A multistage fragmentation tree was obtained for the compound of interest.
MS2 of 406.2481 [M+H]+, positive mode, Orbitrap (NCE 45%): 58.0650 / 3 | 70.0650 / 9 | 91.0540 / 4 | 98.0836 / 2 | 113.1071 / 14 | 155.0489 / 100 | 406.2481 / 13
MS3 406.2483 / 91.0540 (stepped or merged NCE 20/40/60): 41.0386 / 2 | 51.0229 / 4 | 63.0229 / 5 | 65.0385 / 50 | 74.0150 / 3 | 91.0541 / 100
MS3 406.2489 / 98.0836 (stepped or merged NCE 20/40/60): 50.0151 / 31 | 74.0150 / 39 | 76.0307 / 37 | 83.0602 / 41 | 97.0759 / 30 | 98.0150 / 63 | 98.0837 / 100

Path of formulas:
C25H32N3O2+, minus C18H25N3O2 gives C7H7+
C25H32N3O2+, minus C20H22NO2 gives C5H10N2+
Formula	C25H31N3O2
Smiles	CN1CCN(CC#CCOC2CCN(C(=O)c3cccc4ccccc34)CC2)CC1
